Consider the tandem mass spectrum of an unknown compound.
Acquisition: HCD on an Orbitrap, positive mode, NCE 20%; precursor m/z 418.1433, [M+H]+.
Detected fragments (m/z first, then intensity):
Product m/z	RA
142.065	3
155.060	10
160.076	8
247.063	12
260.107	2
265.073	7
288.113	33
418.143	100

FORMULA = C23H20ClN5O
SMILES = Cc1nn(Cc2cccc(C(=O)NN=Cc3cccc4cccnc34)c2)c(C)c1Cl
NAME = 3-[(4-chloro-3,5-dimethyl-1H-pyrazol-1-yl)methyl]-N'-(8-quinolinylmethylene)benzohydrazide
